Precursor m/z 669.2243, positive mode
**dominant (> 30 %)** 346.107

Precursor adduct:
[2M+Na]+
What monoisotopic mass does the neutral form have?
323.1169
Which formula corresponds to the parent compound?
C16H18FNO5
Instrument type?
Bruker timsTOF Pro 2
Collision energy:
stepped 20/40/60 eV
Collision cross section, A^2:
240.1
